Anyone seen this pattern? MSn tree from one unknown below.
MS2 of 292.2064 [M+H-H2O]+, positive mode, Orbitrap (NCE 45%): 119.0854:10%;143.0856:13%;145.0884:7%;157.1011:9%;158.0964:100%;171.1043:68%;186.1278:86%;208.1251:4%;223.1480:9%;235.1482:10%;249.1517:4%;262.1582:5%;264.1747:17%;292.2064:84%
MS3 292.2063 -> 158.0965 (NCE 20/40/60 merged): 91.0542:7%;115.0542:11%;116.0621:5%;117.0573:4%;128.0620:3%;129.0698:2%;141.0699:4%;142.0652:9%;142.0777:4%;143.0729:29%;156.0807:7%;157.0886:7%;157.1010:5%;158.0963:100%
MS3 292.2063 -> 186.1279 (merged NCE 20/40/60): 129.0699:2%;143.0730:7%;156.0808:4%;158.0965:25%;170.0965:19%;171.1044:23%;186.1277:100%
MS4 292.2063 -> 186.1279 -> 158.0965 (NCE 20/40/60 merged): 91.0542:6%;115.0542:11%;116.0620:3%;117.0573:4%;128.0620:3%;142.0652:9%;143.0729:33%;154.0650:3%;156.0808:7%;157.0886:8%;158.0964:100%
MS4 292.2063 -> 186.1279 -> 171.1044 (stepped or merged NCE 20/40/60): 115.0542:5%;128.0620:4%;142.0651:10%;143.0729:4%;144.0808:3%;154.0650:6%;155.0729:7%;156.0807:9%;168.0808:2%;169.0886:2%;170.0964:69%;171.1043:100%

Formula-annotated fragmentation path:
C21H26N+ -(C10H14)-> C11H12N+
C21H26N+ -(C8H10)-> C13H16N+ -(C2H4)-> C11H12N+
C21H26N+ -(C8H10)-> C13H16N+ -(CH3)-> C12H13N+
Proposed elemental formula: C21H27NO. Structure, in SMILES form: Cc1cc(C)cc(C(O)(c2cc(C)cc(C)c2)C2CCCN2)c1.
